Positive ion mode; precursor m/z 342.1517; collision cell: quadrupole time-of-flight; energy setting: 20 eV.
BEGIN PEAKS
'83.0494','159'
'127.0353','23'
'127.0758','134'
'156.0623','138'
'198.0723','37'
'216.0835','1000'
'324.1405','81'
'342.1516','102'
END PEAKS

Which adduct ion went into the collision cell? [M+H]+. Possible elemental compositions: C17H21F2NO4 (+1.6 ppm), C11H25FN5O2PS (-1.9 ppm), C16H19N7S (+6.3 ppm), C11H24ClN5O5 (-6.4 ppm), C12H28ClN5S2 (-8.9 ppm); 48 CHNOPSFCl formulas within 10 ppm. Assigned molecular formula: C17H21F2NO4. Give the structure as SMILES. O=C(O)CCN(Cc1cccc(F)c1F)C(=O)CC1CCOCC1.
